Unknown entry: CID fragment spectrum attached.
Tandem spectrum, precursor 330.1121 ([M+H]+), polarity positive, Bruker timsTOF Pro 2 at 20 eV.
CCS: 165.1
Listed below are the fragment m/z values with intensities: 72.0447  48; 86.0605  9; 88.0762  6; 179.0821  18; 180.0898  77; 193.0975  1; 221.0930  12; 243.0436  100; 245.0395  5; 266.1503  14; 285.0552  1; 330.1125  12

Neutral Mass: 329.1045
Precursor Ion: C13H20N3O5S+
Fragments: 243.0436 C9H11N2O4S+, 180.0898 C9H12N2O2+, 72.0447 C3H6NO+
Neutral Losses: C4H9NO (morpholine) to 243.0436
Formula: C13H19N3O5S
Rdbe: 6
Groups: aniline nitrogen, sulfonamide, carbamate, benzene ring, morpholine
Smiles: S(=O)(=O)(Nc1cccc(OC(=O)N(C)C)c1)N1CCOCC1
